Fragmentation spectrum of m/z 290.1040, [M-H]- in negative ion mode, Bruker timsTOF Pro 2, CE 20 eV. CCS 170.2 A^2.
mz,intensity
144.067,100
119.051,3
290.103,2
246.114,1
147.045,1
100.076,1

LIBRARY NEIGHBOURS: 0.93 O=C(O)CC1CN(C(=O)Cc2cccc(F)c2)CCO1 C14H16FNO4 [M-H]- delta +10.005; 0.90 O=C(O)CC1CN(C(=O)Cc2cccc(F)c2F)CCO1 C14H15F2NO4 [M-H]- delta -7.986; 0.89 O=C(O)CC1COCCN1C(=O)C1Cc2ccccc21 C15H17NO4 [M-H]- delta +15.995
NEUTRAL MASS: 291.1107
FORMULA: C15H17NO5
FRAGMENTS: 144.067 C6H10NO3-
GROUPS: carboxylic acid, amide, benzene ring, morpholine
SMILES: O=C(O)CC1CN(C(=O)C2COc3ccccc32)CCO1
